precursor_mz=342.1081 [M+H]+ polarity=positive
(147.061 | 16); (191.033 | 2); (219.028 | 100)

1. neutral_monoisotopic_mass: 341.0998
2. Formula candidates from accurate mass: C12H16ClN7O3 (+1.5 ppm), C18H16FN3OS (+3.0 ppm), C11H24N3O3PS2 (+3.4 ppm), C13H11N9O3 (+6.9 ppm), C11H21FN3O4PS (+9.9 ppm); 79 CHNOPSFCl formulas within 10 ppm
3. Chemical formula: C18H16FN3OS
4. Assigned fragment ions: 219.028 C12H8FOS+
5. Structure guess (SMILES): Cc1sc(C(=O)N(C)Cc2cnccn2)cc1-c1ccc(F)cc1
6. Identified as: 4-(4-fluorophenyl)-N,5-dimethyl-N-[(pyrazin-2-yl)methyl]thiophene-2-carboxamide
7. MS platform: Bruker timsTOF Pro 2
8. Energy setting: 40 eV
9. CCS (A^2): 184.2
